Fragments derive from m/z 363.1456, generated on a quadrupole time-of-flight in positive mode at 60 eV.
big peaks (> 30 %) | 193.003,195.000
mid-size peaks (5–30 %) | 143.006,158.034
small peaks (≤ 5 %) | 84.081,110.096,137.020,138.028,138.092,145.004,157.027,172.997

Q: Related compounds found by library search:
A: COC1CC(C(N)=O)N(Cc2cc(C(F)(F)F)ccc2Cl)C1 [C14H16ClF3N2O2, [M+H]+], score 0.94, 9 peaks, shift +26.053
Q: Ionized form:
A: [M+H]+
Q: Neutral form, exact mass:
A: 362.1373
Q: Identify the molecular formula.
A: C17H22ClF3N2O
Q: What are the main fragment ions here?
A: 193.003 C8H5ClF3+; 158.034 C8H5F3+; 143.006 C7H5ClF+
Q: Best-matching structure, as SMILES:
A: CNC(=O)CCC1CCCCN1Cc1ccc(Cl)c(C(F)(F)F)c1
